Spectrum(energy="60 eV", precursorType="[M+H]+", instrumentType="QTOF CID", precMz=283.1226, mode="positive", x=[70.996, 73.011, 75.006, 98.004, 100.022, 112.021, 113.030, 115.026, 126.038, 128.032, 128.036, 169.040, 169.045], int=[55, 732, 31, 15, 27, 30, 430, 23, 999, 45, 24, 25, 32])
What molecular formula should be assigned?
C12H18N4O2S
Candidate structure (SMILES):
CCN1CN(C(=O)NCCc2ncc(C)s2)CC1=O
